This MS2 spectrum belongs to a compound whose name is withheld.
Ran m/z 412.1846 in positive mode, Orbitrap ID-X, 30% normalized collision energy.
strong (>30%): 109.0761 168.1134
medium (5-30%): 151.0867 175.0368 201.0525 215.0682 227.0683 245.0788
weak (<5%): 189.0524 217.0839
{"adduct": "[M+H]+", "formula": "C20H24F3N3O3", "smiles": "c1(C)c(CCC(=O)NC2(c3cccc(OC(F)(F)F)c3)CCOCC2)cnn1C"}
